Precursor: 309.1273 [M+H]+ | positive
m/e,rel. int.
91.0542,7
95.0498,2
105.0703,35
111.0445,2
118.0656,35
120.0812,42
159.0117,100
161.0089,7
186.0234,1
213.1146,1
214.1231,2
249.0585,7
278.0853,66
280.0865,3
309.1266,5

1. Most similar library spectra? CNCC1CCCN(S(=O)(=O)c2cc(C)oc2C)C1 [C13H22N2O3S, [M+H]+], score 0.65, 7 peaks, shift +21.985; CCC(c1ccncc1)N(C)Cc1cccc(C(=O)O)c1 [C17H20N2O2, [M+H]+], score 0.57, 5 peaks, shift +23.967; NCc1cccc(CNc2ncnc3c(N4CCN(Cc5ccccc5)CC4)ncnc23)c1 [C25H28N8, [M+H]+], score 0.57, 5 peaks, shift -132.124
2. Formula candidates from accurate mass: C15H20N2O3S (+1.8 ppm), C13H22FO5P (+3.7 ppm), C9H21N6O2PS (+5.2 ppm), C15H17FN2O4 (+9.0 ppm); 42 CHNOPSFCl formulas within 10 ppm
3. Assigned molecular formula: C15H20N2O3S
4. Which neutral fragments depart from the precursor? CH5N (methylamine) to 278.0853
5. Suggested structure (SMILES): CNCc1ccc(CNS(=O)(=O)c2cc(C)oc2C)cc1
6. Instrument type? Bruker timsTOF Pro 2
7. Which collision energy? 20 eV
8. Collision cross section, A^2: 182.8
